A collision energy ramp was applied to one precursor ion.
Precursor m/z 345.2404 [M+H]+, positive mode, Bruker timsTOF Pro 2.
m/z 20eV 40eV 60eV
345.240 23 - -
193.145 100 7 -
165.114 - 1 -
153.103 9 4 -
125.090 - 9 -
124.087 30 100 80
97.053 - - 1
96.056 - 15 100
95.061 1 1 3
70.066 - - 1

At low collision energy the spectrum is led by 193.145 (C10H17N4+); at high energy, 96.056 (C4H6N3+) takes over.
1. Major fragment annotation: 193.145 C10H17N4+; 124.087 C6H10N3+; 96.056 C4H6N3+
2. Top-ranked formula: C18H28N6O
3. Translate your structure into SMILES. CCn1nc(C)c(CN2CCC(Oc3ccnc(CN(C)C)c3)C2)n1
